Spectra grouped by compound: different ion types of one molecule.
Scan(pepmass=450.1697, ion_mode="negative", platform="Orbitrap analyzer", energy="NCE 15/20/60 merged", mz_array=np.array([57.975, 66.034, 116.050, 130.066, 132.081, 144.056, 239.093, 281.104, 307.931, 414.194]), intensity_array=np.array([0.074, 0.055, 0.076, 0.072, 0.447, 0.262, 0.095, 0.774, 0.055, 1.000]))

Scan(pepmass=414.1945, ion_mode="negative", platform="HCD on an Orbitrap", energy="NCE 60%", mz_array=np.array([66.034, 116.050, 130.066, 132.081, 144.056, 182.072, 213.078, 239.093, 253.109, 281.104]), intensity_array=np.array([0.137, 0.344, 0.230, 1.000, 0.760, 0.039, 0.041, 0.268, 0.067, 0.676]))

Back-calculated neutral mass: 415.2003 from 450.1697 as [M+Cl]-; 415.2018 from 414.1945 as [M-H]-.
Q: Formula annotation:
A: C24H25N5O2
Q: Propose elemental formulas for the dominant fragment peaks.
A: from the [M-H]- precursor, 281.104 C15H13N4O2-; 239.093 C13H11N4O-; 144.056 C8H6N3-; 132.081 C9H10N-; 116.050 C8H6N-
Q: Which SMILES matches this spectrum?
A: C1(C(=O)N2c3ccccc3CC2C)CCN(C(=O)c2cc(-c3ccncc3)n[nH]2)CC1
Q: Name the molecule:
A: 2-METHYL-1-{1-[5-(PYRIDIN-4-YL)-1H-PYRAZOLE-3-CARBONYL]PIPERIDINE-4-CARBONYL}-2,3-DIHYDRO-1H-INDOLE
